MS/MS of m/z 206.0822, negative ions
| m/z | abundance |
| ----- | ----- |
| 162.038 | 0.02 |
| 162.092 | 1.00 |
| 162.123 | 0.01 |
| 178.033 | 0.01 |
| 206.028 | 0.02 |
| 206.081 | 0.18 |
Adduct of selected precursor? [M-H]-. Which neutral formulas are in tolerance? C11H13NO3 (-0.3 ppm), C9H15F2NS (+0.7 ppm), C5H14N5O2P (+4.7 ppm); 4 CHNOPSFCl formulas within 5 ppm. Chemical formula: C11H13NO3. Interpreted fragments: 162.092 C10H12NO-. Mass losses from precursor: CO2 (carbon dioxide) to 162.092. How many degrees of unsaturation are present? 6. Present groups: carboxylic acid; amide; benzene ring. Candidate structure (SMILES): CC(C)NC(=O)c1ccc(C(=O)O)cc1. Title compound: N-Isopropylterephthalamic acid. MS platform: Orbitrap ID-X. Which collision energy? NCE 20.
